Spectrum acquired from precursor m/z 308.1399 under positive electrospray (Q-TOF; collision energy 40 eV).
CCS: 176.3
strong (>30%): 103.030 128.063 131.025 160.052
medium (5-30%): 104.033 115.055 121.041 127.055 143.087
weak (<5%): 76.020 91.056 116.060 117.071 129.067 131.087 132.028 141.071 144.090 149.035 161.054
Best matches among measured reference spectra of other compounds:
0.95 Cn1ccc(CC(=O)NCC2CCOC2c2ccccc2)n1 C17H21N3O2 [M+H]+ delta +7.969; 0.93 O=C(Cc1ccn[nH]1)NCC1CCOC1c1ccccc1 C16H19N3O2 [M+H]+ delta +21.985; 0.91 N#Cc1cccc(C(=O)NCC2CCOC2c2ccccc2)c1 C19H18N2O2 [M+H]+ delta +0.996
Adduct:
[M+H]+
Candidate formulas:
C11H22F4NO2P (+0.6 ppm), C13H20F3N3S (-1.2 ppm), C9H19FN7O2P (+1.4 ppm), C18H17N3O2 (+1.8 ppm), C9H20F3N3O5 (-9.4 ppm); 31 CHNOPSFCl formulas within 10 ppm
Composition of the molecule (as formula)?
C18H17N3O2
Q: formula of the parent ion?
C18H18N3O2+
Fingerprint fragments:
91.056 = benzyl/tropylium
Which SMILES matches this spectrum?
N#Cc1ccc(C(=O)NCC2CCOC2c2ccccc2)nc1
